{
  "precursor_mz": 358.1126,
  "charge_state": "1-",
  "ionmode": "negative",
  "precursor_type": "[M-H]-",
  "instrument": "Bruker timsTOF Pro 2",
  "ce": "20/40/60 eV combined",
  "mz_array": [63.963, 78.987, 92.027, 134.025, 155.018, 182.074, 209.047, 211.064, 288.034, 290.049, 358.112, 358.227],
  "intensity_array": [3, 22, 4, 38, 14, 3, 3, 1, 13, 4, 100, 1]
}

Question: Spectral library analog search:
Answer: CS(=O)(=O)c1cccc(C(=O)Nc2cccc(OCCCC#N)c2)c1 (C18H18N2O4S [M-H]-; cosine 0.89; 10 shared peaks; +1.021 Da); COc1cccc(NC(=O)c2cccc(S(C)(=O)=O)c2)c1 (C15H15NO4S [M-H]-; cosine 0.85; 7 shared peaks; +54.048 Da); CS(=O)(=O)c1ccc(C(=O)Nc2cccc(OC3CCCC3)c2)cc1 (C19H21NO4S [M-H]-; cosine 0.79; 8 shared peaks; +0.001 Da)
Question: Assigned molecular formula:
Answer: C19H21NO4S
Question: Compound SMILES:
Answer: CS(=O)(=O)c1cccc(C(=O)Nc2cccc(OC3CCCC3)c2)c1
